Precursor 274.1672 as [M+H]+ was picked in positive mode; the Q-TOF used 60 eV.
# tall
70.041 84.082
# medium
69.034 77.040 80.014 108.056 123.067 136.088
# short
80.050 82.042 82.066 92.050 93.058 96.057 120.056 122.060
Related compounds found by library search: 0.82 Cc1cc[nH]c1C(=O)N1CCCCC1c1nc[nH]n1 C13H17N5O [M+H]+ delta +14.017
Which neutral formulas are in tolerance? C11H20FN5O2 (-0.7 ppm), C14H19N5O (+3.5 ppm), C11H23N5OS (-8.8 ppm); 10 CHNOPSFCl formulas within 10 ppm
MolecularFormula: C14H19N5O
Determine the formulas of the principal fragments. 84.082 C5H10N+, 80.014 C4H2NO+, 70.041 C2H4N3+
What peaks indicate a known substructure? 84.082 = tetrahydropyridinium (piperidine type)
Proper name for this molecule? 1-[(5-cyclopropyl-1,2-oxazol-4-yl)methyl]-2-(1H-1,2,4-triazol-3-yl)piperidine
Structure, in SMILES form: c1nc(C2CCCCN2Cc2cnoc2C2CC2)n[nH]1
